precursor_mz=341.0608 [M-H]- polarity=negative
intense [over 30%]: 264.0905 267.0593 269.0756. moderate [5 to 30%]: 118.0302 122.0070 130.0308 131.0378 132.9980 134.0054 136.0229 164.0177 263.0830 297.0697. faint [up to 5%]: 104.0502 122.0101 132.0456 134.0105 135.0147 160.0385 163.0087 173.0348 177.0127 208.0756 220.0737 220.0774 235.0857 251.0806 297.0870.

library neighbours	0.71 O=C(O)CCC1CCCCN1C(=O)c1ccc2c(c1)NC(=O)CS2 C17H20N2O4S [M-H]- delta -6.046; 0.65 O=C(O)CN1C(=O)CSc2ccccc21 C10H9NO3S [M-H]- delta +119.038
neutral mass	342.0674
formula	C17H14N2O4S
fragments	269.0756 C15H13N2OS-; 267.0593 C15H11N2OS-; 264.0905 C16H12N2O2-; 164.0177 C8H6NOS-; 136.0229 C7H6NS-; 131.0378 C8H5NO-; 130.0308 C8H4NO-; 118.0302 C7H4NO-
rdbe	12
groups	carboxylic acid, amide, lactam, thioether, benzene ring
smiles	O=C1CSc2ccc(C(=O)NCc3cccc(C(=O)O)c3)cc2N1
name	3-{[(3-oxo-3,4-dihydro-2H-1,4-benzothiazin-6-yl)formamido]methyl}benzoic acid
instrument	Bruker timsTOF Pro 2
collision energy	40 eV
ccs	178.7
